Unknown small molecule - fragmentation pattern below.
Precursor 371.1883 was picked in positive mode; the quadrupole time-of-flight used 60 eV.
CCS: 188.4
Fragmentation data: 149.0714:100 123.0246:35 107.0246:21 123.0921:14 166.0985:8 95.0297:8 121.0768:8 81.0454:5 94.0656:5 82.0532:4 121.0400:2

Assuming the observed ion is [M+H]+, M is 371.1883 - 1.0073 = 370.1810 Da.
Taking C20H23FN4O2 from the 65 candidates at 10 ppm (+1.4 ppm error, RDBE 11).
Fragment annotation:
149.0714 C8H9N2O+, loss of C12H15FN2O
123.0921 C7H11N2+, loss of C13H13FN2O2
123.0246 C7H4FO+, loss of C13H20N4O
95.0297 C6H4F+, loss of C14H20N4O2
94.0656 C6H8N+, loss of C14H16FN3O2
82.0532 C4H6N2+, loss of C16H18FN2O2
The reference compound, O=C(NC1CCN(C(=O)c2ccccc2F)CC1)c1cnc2n1CCCC2, has the formula C20H23FN4O2.
